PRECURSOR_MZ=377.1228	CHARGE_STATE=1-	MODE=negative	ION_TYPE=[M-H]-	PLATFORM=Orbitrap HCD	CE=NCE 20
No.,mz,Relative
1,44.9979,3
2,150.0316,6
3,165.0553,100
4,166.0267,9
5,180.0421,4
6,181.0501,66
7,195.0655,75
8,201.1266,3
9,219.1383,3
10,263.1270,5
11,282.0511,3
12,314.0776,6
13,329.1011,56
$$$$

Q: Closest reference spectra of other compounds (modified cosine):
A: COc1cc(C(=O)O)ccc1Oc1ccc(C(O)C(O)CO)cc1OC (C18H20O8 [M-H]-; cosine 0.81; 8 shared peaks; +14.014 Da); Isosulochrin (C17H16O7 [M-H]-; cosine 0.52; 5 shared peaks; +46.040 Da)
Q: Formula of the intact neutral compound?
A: C19H22O8
Q: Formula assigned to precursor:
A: C19H21O8-
Q: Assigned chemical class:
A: Lignans, neolignans and related compounds
Q: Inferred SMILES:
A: COC(=O)c1ccc(OC(CO)C(O)c2ccc(O)c(OC)c2)c(OC)c1
